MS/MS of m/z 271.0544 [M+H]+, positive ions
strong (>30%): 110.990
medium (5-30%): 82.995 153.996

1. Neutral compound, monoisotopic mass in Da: 270.0463
2. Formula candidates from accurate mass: C7H10N8S2 (+0.5 ppm), C8H9F3N2O5 (+2.8 ppm), C14H10N2O2S (+3.1 ppm), C9H10F4N2OS (+7.9 ppm); 39 CHNOPSFCl formulas within 10 ppm
3. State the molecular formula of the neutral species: C14H10N2O2S
4. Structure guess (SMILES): C#Cc1cccc(NC(=O)c2ccc(C(N)=O)s2)c1
5. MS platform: Bruker timsTOF Pro 2
6. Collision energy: 60 eV
7. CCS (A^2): 164.2
